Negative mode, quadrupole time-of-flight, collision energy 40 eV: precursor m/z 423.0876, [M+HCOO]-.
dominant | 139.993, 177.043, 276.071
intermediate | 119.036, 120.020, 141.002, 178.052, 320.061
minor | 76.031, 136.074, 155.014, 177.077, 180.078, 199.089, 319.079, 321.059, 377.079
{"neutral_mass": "378.0886", "formula": "C17H18N2O6S", "precursor_ion": "C18H19N2O8S-", "fragments": "377.079 C17H17N2O6S-, 320.061 C15H14NO5S-, 276.071 C14H14NO3S-, 178.052 C9H8NO3-, 177.043 C9H7NO3-, 141.002 C6H5O2S-, 139.993 C6H4O2S-, 120.020 C7H4O2-", "smiles": "COc1ccccc1N(C)S(=O)(=O)c1ccc(C(=O)OCC(N)=O)cc1"}
